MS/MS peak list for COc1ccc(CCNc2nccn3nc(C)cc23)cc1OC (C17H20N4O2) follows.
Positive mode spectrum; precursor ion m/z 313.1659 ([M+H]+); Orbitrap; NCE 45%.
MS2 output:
# Tall [> 30 %]
165.091 [C10H13O2+] / 150.068 [C9H10O2+]
# Medium [5–30 %]
135.080 [C9H11O+] / 134.073 [C9H10O+] / 133.065 [C9H9O+] / 105.070 [C8H9+]
# Short [≤ 5 %]
135.044 [C8H7O2+] / 79.054 [C6H7+]
